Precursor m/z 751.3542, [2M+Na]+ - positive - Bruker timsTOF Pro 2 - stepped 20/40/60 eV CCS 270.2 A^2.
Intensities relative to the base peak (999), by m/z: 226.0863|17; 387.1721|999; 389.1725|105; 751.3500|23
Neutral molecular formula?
C19H28N2O3S
Unsaturation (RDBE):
7
SMILES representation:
Cc1cccc(C(=O)N2CCCC(N(C3CCC3)S(C)(=O)=O)CC2)c1
